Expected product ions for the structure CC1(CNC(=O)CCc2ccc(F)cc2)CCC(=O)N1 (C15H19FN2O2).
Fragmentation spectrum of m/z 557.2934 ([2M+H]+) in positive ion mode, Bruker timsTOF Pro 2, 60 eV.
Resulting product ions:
m/z|INTENSITY|label
112.0760|1000|C6H10NO+
129.1026|644|C6H13N2O+
123.0609|239|C8H8F+
109.0450|114|C7H6F+
